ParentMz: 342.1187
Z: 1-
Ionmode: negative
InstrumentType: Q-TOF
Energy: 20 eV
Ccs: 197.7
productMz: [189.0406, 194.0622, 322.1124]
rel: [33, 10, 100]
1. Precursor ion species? [M-H]-
2. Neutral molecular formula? C14H16F3N5O2
3. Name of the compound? 1-(3-methyl-1H-pyrazole-5-carbonyl)-2-[5-(2,2,2-trifluoroethyl)-1,3,4-oxadiazol-2-yl]piperidine
4. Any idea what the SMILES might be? [nH]1nc(C)cc1C(=O)N1CCCCC1c1nnc(CC(F)(F)F)o1
